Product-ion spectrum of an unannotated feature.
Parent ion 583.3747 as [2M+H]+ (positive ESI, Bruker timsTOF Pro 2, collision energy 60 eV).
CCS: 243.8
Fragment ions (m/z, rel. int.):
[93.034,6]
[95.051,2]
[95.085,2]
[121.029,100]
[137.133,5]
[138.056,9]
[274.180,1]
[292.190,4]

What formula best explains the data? C17H25NO3. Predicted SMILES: CC(C)(CNC(=O)c1cccc(O)c1)CC1CCOCC1.
